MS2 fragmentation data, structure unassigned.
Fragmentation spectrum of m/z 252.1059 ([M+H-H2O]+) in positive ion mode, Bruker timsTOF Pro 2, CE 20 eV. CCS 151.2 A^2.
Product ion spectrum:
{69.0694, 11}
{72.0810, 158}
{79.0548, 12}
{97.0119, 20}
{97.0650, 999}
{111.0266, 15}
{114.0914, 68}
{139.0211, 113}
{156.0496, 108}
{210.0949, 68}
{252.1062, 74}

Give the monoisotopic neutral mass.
269.1086
Write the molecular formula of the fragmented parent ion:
C13H18NO2S+
Which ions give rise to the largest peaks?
210.0949 C11H16NOS+, 156.0496 C7H10NOS+, 139.0211 C7H7OS+, 114.0914 C6H12NO+, 97.0650 C6H9O+, 72.0810 C4H10N+
Deduce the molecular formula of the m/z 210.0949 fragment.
C11H16NOS+
Single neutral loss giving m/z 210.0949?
C2H2O
Provide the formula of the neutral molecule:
C13H19NO3S
RDBE:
5
Which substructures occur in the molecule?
carboxylic acid; amide; thiophene
SMILES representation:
CCC(C)(CC(=O)O)NC(=O)CCc1ccsc1
